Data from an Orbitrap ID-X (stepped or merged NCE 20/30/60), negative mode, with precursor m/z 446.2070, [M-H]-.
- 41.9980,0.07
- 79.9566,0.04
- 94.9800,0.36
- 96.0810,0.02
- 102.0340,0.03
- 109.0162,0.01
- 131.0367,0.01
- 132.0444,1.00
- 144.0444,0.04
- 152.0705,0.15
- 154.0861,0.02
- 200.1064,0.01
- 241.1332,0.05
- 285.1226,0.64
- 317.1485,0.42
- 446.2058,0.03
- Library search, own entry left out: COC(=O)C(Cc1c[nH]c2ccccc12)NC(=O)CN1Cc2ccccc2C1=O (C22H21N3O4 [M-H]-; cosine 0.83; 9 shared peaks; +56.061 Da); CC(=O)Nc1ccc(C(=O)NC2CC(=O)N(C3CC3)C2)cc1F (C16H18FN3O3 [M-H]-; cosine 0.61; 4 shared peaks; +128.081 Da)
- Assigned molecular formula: C26H29N3O4
- Assign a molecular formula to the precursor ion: C26H28N3O4-
- Structure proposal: c1ccc2[nH]cc(CC(NC(=O)C(CC(C)C)N3Cc4ccccc4C3=O)C(=O)OC)c2c1
- Putative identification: EiM08-03966
